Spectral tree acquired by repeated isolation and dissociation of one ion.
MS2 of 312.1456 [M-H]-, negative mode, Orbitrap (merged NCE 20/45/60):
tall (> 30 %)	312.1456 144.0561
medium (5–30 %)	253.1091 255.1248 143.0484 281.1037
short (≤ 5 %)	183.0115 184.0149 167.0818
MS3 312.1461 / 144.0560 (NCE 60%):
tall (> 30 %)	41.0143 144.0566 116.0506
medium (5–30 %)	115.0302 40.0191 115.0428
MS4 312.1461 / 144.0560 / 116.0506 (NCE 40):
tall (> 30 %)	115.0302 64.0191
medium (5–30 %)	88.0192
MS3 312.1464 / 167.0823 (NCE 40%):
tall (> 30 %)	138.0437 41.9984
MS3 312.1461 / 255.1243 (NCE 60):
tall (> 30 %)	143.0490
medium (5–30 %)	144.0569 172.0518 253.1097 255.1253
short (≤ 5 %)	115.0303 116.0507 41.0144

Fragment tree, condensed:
C16H18N5O2-, minus C8H12N2O2 gives C8H6N3-, minus N2 gives C8H6N-
C16H18N5O2-, minus C8H7N3 gives C8H11N2O2-
C16H18N5O2-, minus C2H3NO gives C14H15N4O-
formula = C16H19N5O2
smiles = CNC(=O)C1CCCCN1C(=O)c1cccc(-c2ncn[nH]2)c1
